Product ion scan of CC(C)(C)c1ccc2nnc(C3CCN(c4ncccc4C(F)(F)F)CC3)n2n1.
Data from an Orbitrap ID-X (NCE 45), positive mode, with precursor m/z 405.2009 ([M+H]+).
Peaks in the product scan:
57.070 (19), 169.076 (20), 175.048 (4), 177.114 (6), 187.098 (8), 189.082 (79), 209.089 (100), 227.079 (12), 229.145 (21), 241.145 (4), 345.182 (5), 405.201 (4)
